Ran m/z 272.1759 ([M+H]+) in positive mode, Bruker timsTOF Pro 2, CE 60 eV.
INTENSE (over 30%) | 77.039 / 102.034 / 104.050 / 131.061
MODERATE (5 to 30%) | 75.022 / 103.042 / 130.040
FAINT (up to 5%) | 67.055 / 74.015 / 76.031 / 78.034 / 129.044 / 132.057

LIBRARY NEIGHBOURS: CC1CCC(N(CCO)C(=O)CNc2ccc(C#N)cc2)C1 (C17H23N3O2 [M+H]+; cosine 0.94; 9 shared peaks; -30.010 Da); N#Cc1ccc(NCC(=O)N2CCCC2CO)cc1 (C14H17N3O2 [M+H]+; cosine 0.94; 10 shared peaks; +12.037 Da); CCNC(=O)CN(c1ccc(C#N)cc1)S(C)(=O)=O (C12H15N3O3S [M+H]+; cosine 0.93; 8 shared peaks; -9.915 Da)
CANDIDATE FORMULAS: C16H21N3O (+0.6 ppm), C13H22FN3O2 (-3.6 ppm), C11H21F4N3 (+5.4 ppm), C15H26ClNO (-6.2 ppm), C9H18FN9 (+6.3 ppm); 8 CHNOPSFCl formulas within 10 ppm
FORMULA: C16H21N3O
FRAGMENTS: 131.061 C8H7N2+; 104.050 C7H6N+; 103.042 C7H5N+; 102.034 C7H4N+; 78.034 C5H4N+; 77.039 C6H5+; 75.022 C6H3+
NAME: 2-[(4-cyanophenyl)amino]-N-(3-methylcyclohexyl)acetamide
SMILES: CC1CCCC(NC(=O)CNc2ccc(C#N)cc2)C1
